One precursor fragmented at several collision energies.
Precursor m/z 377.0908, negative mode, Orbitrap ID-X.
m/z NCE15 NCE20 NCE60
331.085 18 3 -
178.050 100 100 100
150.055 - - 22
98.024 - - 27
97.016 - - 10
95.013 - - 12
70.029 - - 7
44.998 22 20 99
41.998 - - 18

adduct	[M+HCOO]-
fragments	331.085 C17H16ClN2O3-, 98.024 C4H4NO2-, 95.013 C5H3O2-, 41.998 CNO-
formula	C17H17ClN2O3
smiles	Cc1ccc(N2CC(C(=O)NCc3ccco3)CC2=O)cc1Cl
name	1-(3-chloro-4-methylphenyl)-N-(furan-2-ylmethyl)-5-oxopyrrolidine-3-carboxamide
